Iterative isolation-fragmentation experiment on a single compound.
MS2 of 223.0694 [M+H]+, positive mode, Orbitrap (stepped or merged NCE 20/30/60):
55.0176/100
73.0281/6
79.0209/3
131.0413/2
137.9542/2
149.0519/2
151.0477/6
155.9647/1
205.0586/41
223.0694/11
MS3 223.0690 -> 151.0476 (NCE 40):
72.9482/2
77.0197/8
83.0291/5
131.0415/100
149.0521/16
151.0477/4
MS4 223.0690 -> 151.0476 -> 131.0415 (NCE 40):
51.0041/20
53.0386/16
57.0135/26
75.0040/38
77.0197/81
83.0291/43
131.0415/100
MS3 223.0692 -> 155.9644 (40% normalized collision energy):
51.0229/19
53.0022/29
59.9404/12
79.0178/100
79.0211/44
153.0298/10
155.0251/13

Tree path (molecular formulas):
C8H10F3N2O2+ -(C3H4O2)-> C5H6F3N2+ -(FH)-> C5H5F2N2+
1. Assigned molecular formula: C8H9F3N2O2
2. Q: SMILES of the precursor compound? Cc1cc(C(F)(F)F)nn1CCC(=O)O
3. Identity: 3-[5-methyl-3-(trifluoromethyl)-1H-pyrazol-1-yl]propanoic acid
